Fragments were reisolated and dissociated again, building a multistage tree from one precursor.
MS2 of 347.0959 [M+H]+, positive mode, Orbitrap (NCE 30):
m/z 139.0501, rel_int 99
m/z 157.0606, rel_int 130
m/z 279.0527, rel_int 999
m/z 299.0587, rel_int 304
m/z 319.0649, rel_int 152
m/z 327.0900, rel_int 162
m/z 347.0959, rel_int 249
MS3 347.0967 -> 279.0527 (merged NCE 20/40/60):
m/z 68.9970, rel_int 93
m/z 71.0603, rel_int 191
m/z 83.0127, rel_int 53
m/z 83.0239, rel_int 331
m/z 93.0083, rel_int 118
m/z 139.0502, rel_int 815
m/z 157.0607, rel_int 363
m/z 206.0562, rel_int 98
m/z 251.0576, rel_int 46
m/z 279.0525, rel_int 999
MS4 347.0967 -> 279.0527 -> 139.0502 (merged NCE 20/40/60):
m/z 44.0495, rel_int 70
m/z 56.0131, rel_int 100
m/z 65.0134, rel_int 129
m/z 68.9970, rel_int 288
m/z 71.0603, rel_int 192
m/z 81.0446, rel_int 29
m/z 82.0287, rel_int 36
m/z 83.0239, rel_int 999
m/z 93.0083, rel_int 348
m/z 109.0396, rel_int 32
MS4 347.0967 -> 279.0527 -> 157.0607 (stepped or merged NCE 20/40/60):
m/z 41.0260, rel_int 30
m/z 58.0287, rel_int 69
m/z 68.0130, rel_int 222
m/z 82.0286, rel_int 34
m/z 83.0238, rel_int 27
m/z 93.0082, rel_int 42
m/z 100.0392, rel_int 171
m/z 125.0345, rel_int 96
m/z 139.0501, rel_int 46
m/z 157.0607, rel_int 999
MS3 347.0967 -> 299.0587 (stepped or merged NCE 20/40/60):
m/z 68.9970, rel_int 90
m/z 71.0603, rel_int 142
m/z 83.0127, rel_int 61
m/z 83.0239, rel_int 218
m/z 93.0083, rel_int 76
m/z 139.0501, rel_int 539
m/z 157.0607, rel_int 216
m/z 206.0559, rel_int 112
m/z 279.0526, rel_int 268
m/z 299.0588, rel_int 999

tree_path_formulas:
C13H14F3N4O4+ -(C2H6F2)-> C11H8FN4O4+ -(C5HFN2O2)-> C6H7N2O2+
C13H14F3N4O4+ -(C2H5F)-> C11H9F2N4O4+
Which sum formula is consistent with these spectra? C13H13F3N4O4
Molecular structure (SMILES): CCOC(=O)c1cnn(-c2nc(OC)cc(OC)n2)c1C(F)(F)F
